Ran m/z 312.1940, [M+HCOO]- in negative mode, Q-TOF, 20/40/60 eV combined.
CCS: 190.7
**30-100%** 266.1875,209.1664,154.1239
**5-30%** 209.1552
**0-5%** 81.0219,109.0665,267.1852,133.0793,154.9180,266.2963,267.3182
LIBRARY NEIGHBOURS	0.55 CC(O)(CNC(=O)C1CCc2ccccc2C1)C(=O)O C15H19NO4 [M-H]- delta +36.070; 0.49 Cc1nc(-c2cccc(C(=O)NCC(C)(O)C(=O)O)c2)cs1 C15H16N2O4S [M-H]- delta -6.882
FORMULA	C14H25N3O2
FRAGMENTS	266.1875 C14H24N3O2-, 209.1664 C12H21N2O-, 154.1239 C9H16NO-
GROUPS	amide, urea
SMILES	N1(C(=O)C2(CC(C)C)CCC2)CC(NC(=O)NC)C1
NAME	3-methyl-1-{1-[1-(2-methylpropyl)cyclobutanecarbonyl]azetidin-3-yl}urea
